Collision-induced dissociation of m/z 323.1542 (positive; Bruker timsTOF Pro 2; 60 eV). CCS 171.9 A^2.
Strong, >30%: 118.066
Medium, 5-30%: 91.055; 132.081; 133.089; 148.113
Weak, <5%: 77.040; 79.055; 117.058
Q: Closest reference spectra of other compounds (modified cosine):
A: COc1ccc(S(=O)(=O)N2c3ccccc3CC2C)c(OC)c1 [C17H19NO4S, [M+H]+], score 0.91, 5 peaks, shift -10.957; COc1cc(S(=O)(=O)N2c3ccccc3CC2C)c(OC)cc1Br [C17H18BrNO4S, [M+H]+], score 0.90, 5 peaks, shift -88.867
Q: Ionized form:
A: [M+H]+
Q: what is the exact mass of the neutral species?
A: 322.1463
Q: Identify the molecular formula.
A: C15H22N4O2S
Q: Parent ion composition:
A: C15H23N4O2S+
Q: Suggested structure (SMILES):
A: Cc1nc(S(=O)(=O)NC(C)c2ccccc2N(C)C)cn1C
Q: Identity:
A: N-{1-[2-(dimethylamino)phenyl]ethyl}-1,2-dimethyl-1H-imidazole-4-sulfonamide
